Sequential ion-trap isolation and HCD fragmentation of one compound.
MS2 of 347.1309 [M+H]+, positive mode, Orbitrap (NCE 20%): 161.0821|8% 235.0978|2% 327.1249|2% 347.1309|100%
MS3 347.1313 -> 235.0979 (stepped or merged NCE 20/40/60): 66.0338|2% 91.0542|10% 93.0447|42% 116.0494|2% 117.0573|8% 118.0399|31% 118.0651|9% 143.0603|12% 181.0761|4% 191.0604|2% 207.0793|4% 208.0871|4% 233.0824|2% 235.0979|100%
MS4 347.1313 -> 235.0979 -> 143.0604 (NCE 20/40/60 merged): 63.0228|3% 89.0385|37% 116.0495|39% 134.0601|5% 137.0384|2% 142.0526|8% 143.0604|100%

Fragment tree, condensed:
C17H17F2N4O2+ -(C3H6F2O2)-> C14H11N4+
What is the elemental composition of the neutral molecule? C17H16F2N4O2
Propose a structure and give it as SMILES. FC(F)Oc1cccc(C2CN(c3ncnc4[nH]ccc34)CCO2)c1
